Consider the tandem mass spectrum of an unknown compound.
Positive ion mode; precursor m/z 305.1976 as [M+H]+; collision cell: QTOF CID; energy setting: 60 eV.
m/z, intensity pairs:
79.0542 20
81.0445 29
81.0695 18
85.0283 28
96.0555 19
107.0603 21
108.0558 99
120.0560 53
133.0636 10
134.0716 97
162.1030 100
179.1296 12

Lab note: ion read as [M+H]+, so M = 305.1976 - 1.0073 = 304.1903 Da.
Formula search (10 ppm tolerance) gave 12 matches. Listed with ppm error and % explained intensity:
C9H24N10S -0.9 ppm, 43%
C16H24N4O2 +1.3 ppm, 100%
C14H29N2O3P -4.1 ppm, 90%
C15H29ClN2O2 -4.7 ppm, 50%
C9H21FN10O +6.4 ppm, 51%
Highest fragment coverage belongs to C16H24N4O2, which deviates by +1.3 ppm and has RDBE 7.
Reading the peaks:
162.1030 C9H12N3+, loss of C7H13NO2
134.0716 C7H8N3+, loss of C9H17NO2
120.0560 C6H6N3+, loss of C10H19NO2
108.0558 C5H6N3+, loss of C11H19NO2
107.0603 C6H7N2+, loss of C10H18N2O2
85.0283 C4H5O2+, loss of C12H20N4
81.0445 C4H5N2+, loss of C12H20N2O2
Everything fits N(C(=O)CCC1CCCO1)C1CCCN(c2cccnn2)C1, a C16H24N4O2 molecule.
